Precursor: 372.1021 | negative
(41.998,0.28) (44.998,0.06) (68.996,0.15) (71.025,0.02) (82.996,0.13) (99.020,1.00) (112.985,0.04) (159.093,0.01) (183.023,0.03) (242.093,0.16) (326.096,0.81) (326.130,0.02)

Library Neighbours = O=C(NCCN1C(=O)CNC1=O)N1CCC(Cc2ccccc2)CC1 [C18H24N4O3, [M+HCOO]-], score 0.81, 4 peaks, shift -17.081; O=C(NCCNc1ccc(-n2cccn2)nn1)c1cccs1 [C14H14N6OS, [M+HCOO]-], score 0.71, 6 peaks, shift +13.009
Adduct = [M+HCOO]-
Formula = C17H17N3O2S
Neutral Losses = CH2O2 (formic acid from the adduct) to 326.096
Smiles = O=C(CNC(=O)c1cccs1)NCCc1c[nH]c2ccccc12
Name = N-[2-(1H-indol-3-yl)ethyl]-2-[(thiophen-2-yl)formamido]acetamide
Instrument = Orbitrap ID-X, MSn scans merged into one pseudo-MS2
Collision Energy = NCE 15/20/40/60 merged
